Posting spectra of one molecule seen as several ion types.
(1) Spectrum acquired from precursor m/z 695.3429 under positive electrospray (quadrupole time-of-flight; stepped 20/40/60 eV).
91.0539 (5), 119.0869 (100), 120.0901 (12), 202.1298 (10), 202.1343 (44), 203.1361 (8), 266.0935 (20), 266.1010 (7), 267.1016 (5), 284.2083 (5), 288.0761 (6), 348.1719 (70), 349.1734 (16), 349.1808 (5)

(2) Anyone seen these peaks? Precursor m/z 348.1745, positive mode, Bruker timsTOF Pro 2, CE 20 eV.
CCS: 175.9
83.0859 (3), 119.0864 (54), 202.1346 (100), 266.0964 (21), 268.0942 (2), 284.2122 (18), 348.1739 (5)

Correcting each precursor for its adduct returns 347.1678 from 695.3429 as [2M+H]+; 347.1672 from 348.1745 as [M+H]+.
Formula	C18H25N3O2S
Fragments	from the [M+H]+ precursor, 266.0964 C12H16N3O2S+; 119.0864 C9H11+
Smiles	Cc1cc(C)cc(CS(=O)(=O)c2nnc(C)n2C2CCCCC2)c1
